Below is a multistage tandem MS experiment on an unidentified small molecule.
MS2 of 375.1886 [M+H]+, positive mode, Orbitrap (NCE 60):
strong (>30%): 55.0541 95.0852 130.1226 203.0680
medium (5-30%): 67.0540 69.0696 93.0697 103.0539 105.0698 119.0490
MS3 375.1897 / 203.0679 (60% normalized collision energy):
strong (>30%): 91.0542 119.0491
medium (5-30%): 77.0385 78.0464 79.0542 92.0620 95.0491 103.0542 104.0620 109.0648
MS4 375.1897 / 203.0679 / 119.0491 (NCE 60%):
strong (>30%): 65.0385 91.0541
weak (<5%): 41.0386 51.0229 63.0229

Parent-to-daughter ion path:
C18H26F3N2O3+, minus C8H16N2O2 gives C10H10F3O+, minus C2H3F3 gives C8H7O+
Question: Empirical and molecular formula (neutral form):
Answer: C18H25F3N2O3
Question: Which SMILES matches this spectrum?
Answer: CC(CC1CCOC1)NC(=O)NCc1ccc(COCC(F)(F)F)cc1
